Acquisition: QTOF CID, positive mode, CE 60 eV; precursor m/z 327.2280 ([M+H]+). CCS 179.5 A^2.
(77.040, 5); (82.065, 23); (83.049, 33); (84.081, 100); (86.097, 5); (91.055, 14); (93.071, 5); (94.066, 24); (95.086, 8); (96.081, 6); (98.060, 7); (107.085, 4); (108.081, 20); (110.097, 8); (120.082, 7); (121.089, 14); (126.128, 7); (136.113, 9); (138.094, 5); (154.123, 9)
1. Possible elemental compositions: C17H30N2O4 (+0.5 ppm), C10H30N8O2S (-1.6 ppm), C18H26N6 (-3.6 ppm), C18H31FN2S (+4.7 ppm), C20H32ClF (+9.4 ppm); 18 CHNOPSFCl formulas within 10 ppm
2. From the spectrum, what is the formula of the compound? C17H30N2O4
3. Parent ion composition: C17H31N2O4+
4. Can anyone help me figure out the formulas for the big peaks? 108.081 C7H10N+, 94.066 C6H8N+, 84.081 C5H10N+, 83.049 C5H7O+, 82.065 C5H8N+
5. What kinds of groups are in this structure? urea; morpholine
6. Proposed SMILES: N1(C(=O)NCCCC2CCOC2)CC(C)(C)OC2(CCOC2)C1
